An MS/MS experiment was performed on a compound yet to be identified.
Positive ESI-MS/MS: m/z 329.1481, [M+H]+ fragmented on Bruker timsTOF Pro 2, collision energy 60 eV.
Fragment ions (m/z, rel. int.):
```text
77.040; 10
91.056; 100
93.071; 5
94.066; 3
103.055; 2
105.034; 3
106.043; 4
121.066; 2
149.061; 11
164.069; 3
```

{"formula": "C16H19F3N2O2", "smiles": "COc1cccc(C(=O)NCC23CNCC2(C(F)(F)F)C3)c1C", "name": "rac-3-methoxy-2-methyl-N-{[(1R,5S)-5-(trifluoromethyl)-3-azabicyclo[3.1.0]hexan-1-yl]methyl}benzamide"}
